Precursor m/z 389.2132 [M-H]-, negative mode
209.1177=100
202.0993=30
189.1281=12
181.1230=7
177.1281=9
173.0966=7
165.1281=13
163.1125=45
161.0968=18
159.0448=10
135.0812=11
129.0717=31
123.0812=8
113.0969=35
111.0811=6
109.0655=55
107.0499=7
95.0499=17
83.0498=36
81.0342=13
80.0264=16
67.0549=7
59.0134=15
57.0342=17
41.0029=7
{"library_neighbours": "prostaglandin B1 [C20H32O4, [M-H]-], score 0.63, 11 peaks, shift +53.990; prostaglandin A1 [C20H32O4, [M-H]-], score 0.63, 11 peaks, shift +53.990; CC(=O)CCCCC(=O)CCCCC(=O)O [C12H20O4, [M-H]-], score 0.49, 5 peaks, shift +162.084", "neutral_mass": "390.2218", "candidate_formulas": "C21H33F3OS (+0.1 ppm), C14H25F3N10 (-2.8 ppm), C18H31F5O3 (+2.9 ppm), C24H32F2S (+3.1 ppm), C20H32F2O5 (-3.3 ppm); 28 CHNOPSFCl formulas within 5 ppm", "formula": "C20H32F2O5", "precursor_ion": "C20H31F2O5-", "fragments": "209.1177 C12H17O3-, 163.1125 C11H15O-, 109.0655 C7H9O-", "diagnostic_ions": "59.0134 = acetate or sugar cross-ring ion", "smiles": "CCCCC(F)(F)C1(O)CCC2C(CC(=O)C2CCCCCCC(=O)O)O1", "name": "Lubiprostone", "instrument": "Orbitrap ID-X", "collision_energy": "NCE 60%"}
